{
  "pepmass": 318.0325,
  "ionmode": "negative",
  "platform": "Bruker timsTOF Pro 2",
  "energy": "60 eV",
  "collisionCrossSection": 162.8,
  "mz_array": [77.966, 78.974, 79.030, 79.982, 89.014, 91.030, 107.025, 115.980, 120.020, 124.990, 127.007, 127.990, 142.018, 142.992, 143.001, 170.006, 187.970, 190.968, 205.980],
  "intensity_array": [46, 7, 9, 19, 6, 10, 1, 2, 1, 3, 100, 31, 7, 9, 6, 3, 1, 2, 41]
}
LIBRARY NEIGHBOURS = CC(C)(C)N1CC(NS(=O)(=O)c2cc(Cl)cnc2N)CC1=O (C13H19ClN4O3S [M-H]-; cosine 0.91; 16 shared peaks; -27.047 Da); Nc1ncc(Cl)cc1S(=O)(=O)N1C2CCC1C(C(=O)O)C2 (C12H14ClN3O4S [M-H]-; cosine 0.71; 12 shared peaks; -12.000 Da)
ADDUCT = [M-H]-
CANDIDATE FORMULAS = C9H8ClF2N7O2 (+0.5 ppm), C11H14ClN3O4S (+1.3 ppm), C14H11Cl2N5 (+2.0 ppm), C14H7F2N3O4 (-2.1 ppm), C9H13N5O4S2 (-3.5 ppm); 78 CHNOPSFCl formulas within 10 ppm
FORMULA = C11H14ClN3O4S
FRAGMENTS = 205.980 C5H5ClN3O2S-; 127.007 C5H4ClN2-; 77.966 NO2S-
SMILES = n1cc(Cl)cc(S(=O)(=O)NC(C)(C(=O)O)C2CC2)c1N
